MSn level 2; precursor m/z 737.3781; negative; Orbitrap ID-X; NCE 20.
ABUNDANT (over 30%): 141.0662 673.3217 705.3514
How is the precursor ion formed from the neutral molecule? [M-H]-
Elemental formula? C40H50N8O6
NEUTRAL_LOSSES: CH4O (methanol) to 705.3514
Based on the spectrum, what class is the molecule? Carboxylic acids and derivatives / Amino acids, peptides, and analogues
Functional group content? amide; methoxy; carbamate; benzene ring; pyrrolidine; imidazole
Best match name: Daclatasvir
2D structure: COC(=O)NC(C(=O)N1CCCC1c1ncc(-c2ccc(-c3ccc(-c4cnc(C5CCCN5C(=O)C(NC(=O)OC)C(C)C)[nH]4)cc3)cc2)[nH]1)C(C)C
